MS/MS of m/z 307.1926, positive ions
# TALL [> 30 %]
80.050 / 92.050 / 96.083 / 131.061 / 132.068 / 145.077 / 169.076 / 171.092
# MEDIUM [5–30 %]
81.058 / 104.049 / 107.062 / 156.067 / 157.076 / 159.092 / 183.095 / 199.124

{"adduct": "[M+H]+", "candidate_formulas": "C16H23FN4O (-0.9 ppm), C19H22N4 (+2.9 ppm), C17H32Cl2 (-9.1 ppm); 16 CHNOPSFCl formulas within 10 ppm", "formula": "C19H22N4", "fragments": "145.077 C9H9N2+; 132.068 C8H8N2+; 131.061 C8H7N2+; 96.083 C6H10N+; 92.050 C6H6N+", "smiles": "c1ccc2[nH]c(CC3CCN(Cc4ccncc4)CC3)nc2c1", "instrument": "Bruker timsTOF Pro 2", "collision_energy": "60 eV", "ccs": "174.4"}
